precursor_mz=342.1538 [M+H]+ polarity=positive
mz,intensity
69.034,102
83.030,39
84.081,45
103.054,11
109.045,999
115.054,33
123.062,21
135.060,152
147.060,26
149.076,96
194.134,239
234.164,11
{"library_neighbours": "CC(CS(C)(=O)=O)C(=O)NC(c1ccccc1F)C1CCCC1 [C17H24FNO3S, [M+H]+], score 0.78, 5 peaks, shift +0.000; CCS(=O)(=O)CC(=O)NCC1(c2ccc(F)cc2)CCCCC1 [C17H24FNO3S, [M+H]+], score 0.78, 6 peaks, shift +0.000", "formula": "C17H24FNO3S", "precursor_ion": "C17H25FNO3S+", "fragments": "194.134 C12H17FN+, 149.076 C10H10F+, 135.060 C9H8F+, 115.054 C9H7+, 109.045 C7H6F+, 84.081 C5H10N+, 69.034 C4H5O+", "diagnostic_ions": "109.045 = fluorobenzyl; 84.081 = tetrahydropyridinium (piperidine type)", "groups": "amide, sulfone, benzene ring, piperidine, aryl fluoride", "smiles": "CC(CS(C)(=O)=O)C(=O)N1CCC(Cc2ccc(F)cc2)CC1", "instrument": "Bruker timsTOF Pro 2", "collision_energy": "60 eV", "ccs": "182.7"}
